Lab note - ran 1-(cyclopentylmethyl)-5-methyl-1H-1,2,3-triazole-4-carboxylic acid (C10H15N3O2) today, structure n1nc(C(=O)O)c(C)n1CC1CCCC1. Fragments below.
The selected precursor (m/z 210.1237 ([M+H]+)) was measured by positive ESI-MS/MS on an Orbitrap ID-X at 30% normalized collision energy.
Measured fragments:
High [> 30 %]	55.0540 [C4H7+] / 83.0852 [C6H11+] / 110.0346 [C4H4N3O+] / 128.0452 [C4H6N3O2+]
Mid [5–30 %]	42.0337 / 67.0539 [C5H7+] / 124.1119 / 210.1238 [C10H16N3O2+]
